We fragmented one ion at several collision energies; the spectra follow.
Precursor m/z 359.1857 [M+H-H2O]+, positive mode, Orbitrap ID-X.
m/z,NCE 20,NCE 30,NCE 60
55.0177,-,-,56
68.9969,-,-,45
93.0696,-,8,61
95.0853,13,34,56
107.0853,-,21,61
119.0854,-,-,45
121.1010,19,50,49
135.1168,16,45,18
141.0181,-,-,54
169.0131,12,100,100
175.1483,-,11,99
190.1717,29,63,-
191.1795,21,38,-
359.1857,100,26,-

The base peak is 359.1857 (C21H27O5+) when the collision energy is low and 169.0131 (C7H5O5+) when it is high.
1. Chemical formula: C21H28O6
2. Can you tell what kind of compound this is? Naphthopyrans
3. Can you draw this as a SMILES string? CC12CCC3C(C)(C)C(O)CCC3(C)C1Cc1c(oc(C(=O)O)cc1=O)O2
